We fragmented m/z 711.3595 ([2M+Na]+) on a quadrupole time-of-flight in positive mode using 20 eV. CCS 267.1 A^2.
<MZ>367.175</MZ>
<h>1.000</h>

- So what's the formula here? C18H24N4O3
- Calculated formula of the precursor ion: C36H48N8NaO6+
- Determine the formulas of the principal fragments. 367.175 C18H24N4NaO3+
